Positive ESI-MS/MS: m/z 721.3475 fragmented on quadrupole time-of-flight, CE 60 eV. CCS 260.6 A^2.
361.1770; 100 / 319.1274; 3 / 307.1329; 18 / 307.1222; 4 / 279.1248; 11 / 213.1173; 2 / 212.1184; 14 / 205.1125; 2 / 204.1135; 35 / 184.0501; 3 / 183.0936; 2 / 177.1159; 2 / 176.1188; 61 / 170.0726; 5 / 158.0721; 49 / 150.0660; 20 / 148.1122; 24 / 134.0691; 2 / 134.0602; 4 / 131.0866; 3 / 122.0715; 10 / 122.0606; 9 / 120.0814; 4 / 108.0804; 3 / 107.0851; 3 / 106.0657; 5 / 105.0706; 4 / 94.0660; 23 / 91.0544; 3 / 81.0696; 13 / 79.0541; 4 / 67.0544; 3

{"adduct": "[2M+H]+", "formula": "C20H20N6O", "precursor_ion": "C40H41N12O2+", "fragments": "361.1770 C20H21N6O+; 307.1329 C16H15N6O+; 212.1184 C13H14N3+; 176.1188 C10H14N3+; 170.0726 C10H8N3+; 158.0721 C9H8N3+; 122.0715 C6H8N3+", "groups": "benzene ring; indole", "smiles": "c1cc(-c2noc(C3CCc4nnn(C5CCC5)c4C3)n2)c2cc[nH]c2c1"}
